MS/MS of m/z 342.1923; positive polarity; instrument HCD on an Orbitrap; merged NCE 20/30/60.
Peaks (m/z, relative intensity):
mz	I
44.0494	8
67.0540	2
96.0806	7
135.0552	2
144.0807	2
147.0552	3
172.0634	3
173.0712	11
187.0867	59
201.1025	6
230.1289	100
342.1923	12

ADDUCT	[M+H]+
FORMULA	C18H23N5O2
GROUPS	tertiary amine, benzene ring, piperidine, imidazole
SMILES	CC(C)c1noc(CN2CCC(n3c(=O)[nH]c4ccccc43)CC2)n1
